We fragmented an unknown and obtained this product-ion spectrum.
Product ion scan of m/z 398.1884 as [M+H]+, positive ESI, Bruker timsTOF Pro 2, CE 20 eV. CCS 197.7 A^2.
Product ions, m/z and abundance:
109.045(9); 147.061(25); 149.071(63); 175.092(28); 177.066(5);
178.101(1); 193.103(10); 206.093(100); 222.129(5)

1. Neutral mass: 397.1802
2. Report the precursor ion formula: C22H25FN3O3+
3. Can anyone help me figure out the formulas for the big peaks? 222.129 C13H17FNO+; 206.093 C10H12N3O2+; 193.103 C12H14FO+; 177.066 C9H9N2O2+; 175.092 C12H12F+; 149.071 C8H9N2O+; 147.061 C10H8F+; 109.045 C7H6F+
4. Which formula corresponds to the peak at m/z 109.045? C7H6F+
5. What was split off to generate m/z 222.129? C9H8N2O2
6. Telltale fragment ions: 109.045 = fluorobenzyl
7. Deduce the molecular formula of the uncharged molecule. C22H24FN3O3
8. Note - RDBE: 12
9. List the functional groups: methoxy, secondary amine, benzene ring, aryl fluoride
10. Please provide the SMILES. COc1ccc(-c2noc(CNC3(Cc4ccc(F)cc4)CCOCC3)n2)cc1
